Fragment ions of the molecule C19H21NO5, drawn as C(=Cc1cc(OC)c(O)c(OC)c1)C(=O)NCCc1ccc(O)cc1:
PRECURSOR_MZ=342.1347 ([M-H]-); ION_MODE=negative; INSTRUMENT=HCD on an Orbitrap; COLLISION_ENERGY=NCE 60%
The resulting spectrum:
masses = [93.0341,119.0499,121.0291,163.0397,164.0349,178.0632,192.0298,193.0376,205.0376,206.0454,220.0611,312.0878]
heights = [285,123,238,999,255,500,166,261,140,125,141,153]
annotation = ["C6H5O-","C8H7O-","C7H5O2-","C9H7O3-","","C10H10O3-","","","C10H7NO4-","C10H8NO4-","C11H10NO4-","C17H14NO5-"]
